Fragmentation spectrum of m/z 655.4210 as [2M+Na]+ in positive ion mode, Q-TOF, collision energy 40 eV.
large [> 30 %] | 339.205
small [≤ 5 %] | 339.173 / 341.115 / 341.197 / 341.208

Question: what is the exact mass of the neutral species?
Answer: 316.2151
Question: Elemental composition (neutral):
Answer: C19H28N2O2
